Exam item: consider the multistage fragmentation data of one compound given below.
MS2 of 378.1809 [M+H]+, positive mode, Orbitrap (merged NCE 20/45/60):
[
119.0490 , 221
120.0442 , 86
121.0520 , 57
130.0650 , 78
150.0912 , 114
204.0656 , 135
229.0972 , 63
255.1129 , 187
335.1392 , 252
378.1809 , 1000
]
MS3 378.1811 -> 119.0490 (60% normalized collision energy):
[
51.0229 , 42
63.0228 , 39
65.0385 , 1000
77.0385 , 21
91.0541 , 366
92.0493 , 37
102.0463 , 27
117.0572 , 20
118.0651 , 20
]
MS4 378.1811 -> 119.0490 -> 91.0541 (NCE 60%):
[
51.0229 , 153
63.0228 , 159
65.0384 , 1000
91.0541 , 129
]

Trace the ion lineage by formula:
C22H24N3O3+ -(C14H17N3O2)-> C8H7O+ -(CO)-> C7H7+
Question: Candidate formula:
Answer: C22H23N3O3
Question: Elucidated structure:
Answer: COc1ccccc1N1CCN(C(=O)c2cc(-c3ccc(C)cc3)on2)CC1
Question: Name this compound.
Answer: 1-(2-methoxyphenyl)-4-{[5-(4-methylphenyl)-3-isoxazolyl]carbonyl}piperazine
